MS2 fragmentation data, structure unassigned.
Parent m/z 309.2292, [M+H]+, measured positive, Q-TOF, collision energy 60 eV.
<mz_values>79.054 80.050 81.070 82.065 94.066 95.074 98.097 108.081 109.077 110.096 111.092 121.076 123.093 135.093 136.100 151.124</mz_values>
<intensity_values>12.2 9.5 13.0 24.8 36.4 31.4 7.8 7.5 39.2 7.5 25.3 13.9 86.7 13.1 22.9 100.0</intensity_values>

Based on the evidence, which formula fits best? C16H28N4O2. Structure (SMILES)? Cc1nn(C)c(C)c1CC(C)NC(=O)NC1CCCCC1O.
